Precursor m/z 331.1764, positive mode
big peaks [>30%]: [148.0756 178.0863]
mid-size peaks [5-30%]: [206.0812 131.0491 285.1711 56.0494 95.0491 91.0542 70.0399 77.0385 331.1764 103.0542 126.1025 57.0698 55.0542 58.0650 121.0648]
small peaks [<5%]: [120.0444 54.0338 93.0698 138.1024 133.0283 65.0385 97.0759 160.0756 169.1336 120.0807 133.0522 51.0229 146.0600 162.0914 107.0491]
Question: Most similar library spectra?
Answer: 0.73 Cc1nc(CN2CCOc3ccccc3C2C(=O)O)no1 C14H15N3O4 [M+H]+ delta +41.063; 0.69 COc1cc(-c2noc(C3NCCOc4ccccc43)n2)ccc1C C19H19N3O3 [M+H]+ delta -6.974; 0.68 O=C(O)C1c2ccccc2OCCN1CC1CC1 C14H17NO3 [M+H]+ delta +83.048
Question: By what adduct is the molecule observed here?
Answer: [M+H]+
Question: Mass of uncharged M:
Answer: 330.1692
Question: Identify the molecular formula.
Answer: C17H22N4O3
Question: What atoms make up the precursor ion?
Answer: C17H23N4O3+
Question: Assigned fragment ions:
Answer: 206.0812 C11H12NO3+; 178.0863 C10H12NO2+; 148.0756 C9H10NO+
Question: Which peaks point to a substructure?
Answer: 91.0542 = benzyl/tropylium, 77.0385 = phenyl
Question: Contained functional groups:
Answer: carboxylic acid; tertiary amine; benzene ring
Question: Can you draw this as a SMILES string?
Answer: CC(C)Cn1ncnc1CN1CCOc2ccccc2C1C(=O)O
Question: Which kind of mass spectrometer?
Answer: Orbitrap ID-X, MSn scans merged into one pseudo-MS2
Question: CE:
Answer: stepped or merged NCE 20/30/40/60
